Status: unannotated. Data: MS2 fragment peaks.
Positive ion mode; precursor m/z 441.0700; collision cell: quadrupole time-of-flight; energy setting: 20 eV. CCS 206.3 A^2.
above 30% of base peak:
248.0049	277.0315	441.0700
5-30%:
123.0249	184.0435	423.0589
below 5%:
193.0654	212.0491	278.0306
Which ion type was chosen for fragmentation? [M+H]+
Write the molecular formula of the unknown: C17H17FN4O5S2
Predicted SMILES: CN(C)S(=O)(=O)c1ccc(S(=O)(=O)NCc2noc(-c3cccc(F)c3)n2)cc1
